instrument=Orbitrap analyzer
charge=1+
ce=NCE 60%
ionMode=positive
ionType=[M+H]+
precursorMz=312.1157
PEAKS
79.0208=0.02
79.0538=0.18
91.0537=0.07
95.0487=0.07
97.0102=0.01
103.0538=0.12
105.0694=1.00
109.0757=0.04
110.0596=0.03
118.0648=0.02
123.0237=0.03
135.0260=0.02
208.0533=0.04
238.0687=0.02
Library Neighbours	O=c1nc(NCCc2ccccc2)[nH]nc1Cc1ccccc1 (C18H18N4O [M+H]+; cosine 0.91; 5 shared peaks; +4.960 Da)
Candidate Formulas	C14H15F2N3O3 (+0.9 ppm), C11H20Cl2FN5 (+1.4 ppm), C10H14FN9S (+2.4 ppm), C17H17N3OS (-2.6 ppm), C9H19ClFN7S (-3.5 ppm); 22 CHNOPSFCl formulas within 5 ppm
Formula	C17H17N3OS
Fragments	208.0533 C9H10N3OS+, 105.0694 C8H9+, 103.0538 C8H7+, 91.0537 C7H7+, 79.0538 C6H7+
Diagnostic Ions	91.0537 = benzyl/tropylium
Groups	benzene ring, thiophene
Name	3-(2-phenylethyl)-5,6,7,8-tetrahydro[1]benzothieno[2,3-d][1,2,3]triazin-4(3H)-one
Smiles	O=c1c2c3c(sc2nnn1CCc1ccccc1)CCCC3
